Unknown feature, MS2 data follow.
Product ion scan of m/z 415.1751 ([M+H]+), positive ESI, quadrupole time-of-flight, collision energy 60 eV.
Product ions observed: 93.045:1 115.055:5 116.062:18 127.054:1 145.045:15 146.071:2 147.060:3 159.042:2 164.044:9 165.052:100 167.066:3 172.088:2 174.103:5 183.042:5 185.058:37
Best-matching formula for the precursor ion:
C22H22F3N4O+
Which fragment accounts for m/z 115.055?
C9H7+
Elemental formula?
C22H21F3N4O
Deduced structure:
c1cc(C(F)(F)F)cc(C2(C(=O)N3CCCC(c4nnc5ccccn45)C3)CC2)c1
Identify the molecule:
3-{[1,2,4]triazolo[4,3-a]pyridin-3-yl}-1-{1-[3-(trifluoromethyl)phenyl]cyclopropanecarbonyl}piperidine
